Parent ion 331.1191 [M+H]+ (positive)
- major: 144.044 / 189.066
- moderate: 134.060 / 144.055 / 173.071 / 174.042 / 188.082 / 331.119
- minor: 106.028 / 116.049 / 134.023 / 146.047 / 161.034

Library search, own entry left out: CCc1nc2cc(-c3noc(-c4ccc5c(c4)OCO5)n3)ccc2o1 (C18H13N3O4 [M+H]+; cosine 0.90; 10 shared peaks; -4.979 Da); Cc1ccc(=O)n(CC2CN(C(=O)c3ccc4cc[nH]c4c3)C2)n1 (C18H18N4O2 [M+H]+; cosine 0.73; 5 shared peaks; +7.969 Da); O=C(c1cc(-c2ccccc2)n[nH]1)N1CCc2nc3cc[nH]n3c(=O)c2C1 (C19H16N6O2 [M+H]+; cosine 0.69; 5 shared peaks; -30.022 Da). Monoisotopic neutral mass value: 330.1117. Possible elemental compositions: C19H14N4O2 (+0.4 ppm), C16H23FO2S2 (-1.6 ppm), C11H24ClN2O5P (+2.1 ppm), C8H17ClF2N8O2 (-3.9 ppm), C18H18O6 (+4.5 ppm); 32 CHNOPSFCl formulas within 5 ppm. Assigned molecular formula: C19H14N4O2. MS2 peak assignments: 188.082 C10H10N3O+, 144.055 C8H6N3+, 144.044 C9H6NO+, 134.060 C8H8NO+, 116.049 C8H6N+. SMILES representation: CCc1nc2cc(-c3noc(-c4cccc5[nH]ccc45)n3)ccc2o1. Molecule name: 2-ethyl-5-[5-(1H-indol-4-yl)-1,2,4-oxadiazol-3-yl]-1,3-benzoxazole. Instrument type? Orbitrap ID-X. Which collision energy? NCE 60%.
